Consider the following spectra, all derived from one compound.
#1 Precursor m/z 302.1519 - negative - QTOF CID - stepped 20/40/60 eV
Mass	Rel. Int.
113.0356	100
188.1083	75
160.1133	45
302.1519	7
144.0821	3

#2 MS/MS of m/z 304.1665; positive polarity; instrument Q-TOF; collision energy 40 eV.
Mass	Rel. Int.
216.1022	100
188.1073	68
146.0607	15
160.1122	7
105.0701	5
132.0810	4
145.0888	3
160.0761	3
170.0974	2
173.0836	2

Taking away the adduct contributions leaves 303.1592 from 302.1519 as [M-H]-; 303.1592 from 304.1665 as [M+H]+.
Q: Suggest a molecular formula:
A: C16H21N3O3
Q: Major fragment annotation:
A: from the [M-H]- precursor, 188.1083 C12H14NO-; 160.1133 C11H14N-; 113.0356 C4H5N2O2-
Q: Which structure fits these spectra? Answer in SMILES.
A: CNC(=O)CNC(=O)C1CCN(c2ccc(C)c(C)c2)C1=O
